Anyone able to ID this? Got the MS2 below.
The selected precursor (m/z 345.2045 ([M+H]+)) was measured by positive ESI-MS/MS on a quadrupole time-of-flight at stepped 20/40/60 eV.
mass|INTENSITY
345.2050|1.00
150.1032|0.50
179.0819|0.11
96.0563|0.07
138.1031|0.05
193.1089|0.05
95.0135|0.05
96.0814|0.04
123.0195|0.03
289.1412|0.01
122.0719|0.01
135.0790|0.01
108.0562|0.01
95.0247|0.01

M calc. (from [M+H]+): 345.2045 - 1.0073 = 344.1972 Da
Of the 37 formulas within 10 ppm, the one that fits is C17H24N6O2 (+3.3 ppm, RDBE 9).
Top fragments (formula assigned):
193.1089 C9H13N4O+, loss of C8H12N2O
179.0819 C9H11N2O2+, loss of C8H14N4
150.1032 C8H12N3+, loss of C9H13N3O2
138.1031 C7H12N3+, loss of C10H13N3O2
96.0563 C4H6N3+, loss of C13H19N3O2
Q: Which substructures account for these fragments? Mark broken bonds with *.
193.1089 *C(=O)NCc1nnc2n1CCCCC2
179.0819 *C(=O)c1ccc(=O)n(CCCC)n1
150.1032 *Cc1nnc2n1CCCCC2
138.1031 *c1nnc2n1CCCCC2
Everything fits CCCCn1nc(C(=O)NCc2nnc3n2CCCCC3)ccc1=O, a C17H24N6O2 molecule.
